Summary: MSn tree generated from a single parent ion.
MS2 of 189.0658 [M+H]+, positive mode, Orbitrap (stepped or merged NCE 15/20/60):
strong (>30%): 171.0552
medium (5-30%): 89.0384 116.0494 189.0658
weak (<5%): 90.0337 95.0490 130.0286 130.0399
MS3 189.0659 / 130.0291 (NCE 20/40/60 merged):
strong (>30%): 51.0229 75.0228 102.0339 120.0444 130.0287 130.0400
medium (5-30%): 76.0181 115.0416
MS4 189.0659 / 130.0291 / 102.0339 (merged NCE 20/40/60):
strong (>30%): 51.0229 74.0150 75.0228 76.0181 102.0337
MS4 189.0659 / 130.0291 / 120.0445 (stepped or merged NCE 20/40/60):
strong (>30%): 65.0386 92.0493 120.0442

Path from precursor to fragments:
C10H9N2O2+, minus C2H5NO gives C8H4NO+, minus CO gives C7H4N+
{"formula": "C10H8N2O2", "smiles": "O=C(O)c1ccccc1-n1cccn1", "name": "2-(1H-pyrazol-1-yl)benzoic acid"}
